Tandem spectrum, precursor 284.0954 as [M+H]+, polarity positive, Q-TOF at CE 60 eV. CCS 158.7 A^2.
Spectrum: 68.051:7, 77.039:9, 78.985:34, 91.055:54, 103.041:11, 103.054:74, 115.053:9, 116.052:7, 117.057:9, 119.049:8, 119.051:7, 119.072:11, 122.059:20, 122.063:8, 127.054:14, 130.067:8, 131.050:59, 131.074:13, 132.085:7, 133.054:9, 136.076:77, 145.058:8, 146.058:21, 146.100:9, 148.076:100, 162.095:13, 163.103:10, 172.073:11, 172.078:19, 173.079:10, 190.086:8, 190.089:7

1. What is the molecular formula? C13H17NO4S
2. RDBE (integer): 6
3. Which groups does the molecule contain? amide; phenol; benzene ring
4. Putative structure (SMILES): O=S(C)(=O)CC(=O)N1CCC(C)c2cccc(O)c21
